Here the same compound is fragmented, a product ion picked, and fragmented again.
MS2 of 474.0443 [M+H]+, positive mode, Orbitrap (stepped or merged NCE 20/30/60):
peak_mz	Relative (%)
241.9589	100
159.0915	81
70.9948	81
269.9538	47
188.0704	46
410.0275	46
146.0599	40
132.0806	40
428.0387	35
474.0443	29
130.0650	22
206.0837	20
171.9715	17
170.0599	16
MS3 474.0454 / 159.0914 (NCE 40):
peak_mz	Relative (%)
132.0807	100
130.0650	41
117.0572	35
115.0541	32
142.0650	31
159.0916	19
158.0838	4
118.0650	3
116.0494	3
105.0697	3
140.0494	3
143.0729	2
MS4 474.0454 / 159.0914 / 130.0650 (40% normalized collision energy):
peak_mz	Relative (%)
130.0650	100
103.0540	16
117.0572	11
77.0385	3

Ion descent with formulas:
C22H18Cl2N3O3S+, minus C12H7Cl2NO3S gives C10H11N2+, minus CH3N gives C9H8N+
Q: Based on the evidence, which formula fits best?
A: C22H17Cl2N3O3S
Q: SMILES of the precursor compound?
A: O=C(Cc1csc(-c2c(Cl)cccc2Cl)n1)NC(Cc1c[nH]c2ccccc12)C(=O)O
